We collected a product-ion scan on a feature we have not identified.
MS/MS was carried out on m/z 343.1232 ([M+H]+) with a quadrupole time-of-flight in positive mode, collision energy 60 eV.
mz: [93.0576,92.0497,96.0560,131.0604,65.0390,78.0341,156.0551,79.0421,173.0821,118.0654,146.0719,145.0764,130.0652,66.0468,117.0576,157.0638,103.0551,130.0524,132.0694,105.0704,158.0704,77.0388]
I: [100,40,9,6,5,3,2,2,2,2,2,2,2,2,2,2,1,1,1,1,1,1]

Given [M+H]+, one obtains M = 343.1232 - 1.0073 = 342.1159 Da.
Of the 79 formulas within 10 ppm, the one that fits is C17H18N4O2S (+2.6 ppm, RDBE 11).
Breaking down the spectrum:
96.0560 C4H6N3+, loss of C13H13NO2S
93.0576 C6H7N+, loss of C11H12N3O2S
92.0497 C6H6N+, loss of C11H13N3O2S
Annotated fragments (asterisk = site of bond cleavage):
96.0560 *Cn1ccc(N*)n1
93.0576 *Cc1ccccn1
92.0497 *Cc1ccccn1
Record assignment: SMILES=CCc1ccc(S(=O)(=O)Nc2ccn(Cc3ccccn3)n2)cc1; formula=C17H18N4O2S
